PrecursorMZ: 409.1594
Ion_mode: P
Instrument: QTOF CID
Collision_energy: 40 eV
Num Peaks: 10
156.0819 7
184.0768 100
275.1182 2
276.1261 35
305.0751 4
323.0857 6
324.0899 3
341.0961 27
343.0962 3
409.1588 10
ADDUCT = [M+H]+
NEUTRAL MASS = 408.1508
PRECURSOR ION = C23H25N2O3S+
FRAGMENTS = 341.0961 C18H17N2O3S+, 276.1261 C18H16N2O+, 184.0768 C12H10NO+
FORMULA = C23H24N2O3S
RDBE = 13
GROUPS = amide; benzene ring; pyridine
SMILES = Cc1ccc2cc(C(=O)Nc3cccc(S(=O)(=O)C4CCCC4)c3)c(C)nc2c1
NAME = N-[3-(cyclopentanesulfonyl)phenyl]-2,7-dimethylquinoline-3-carboxamide
